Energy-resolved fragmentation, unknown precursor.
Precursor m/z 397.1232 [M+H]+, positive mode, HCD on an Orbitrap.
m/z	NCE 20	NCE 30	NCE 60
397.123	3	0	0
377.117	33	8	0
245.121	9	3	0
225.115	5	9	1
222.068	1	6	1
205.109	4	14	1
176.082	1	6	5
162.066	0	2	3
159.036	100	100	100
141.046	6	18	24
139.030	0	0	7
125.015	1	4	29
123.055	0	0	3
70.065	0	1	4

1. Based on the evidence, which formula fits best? C18H19ClF2N4O2
2. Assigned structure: c1cc(CC(=O)N2CCN(C(=O)c3cn(C)nc3C(F)F)CC2)ccc1Cl
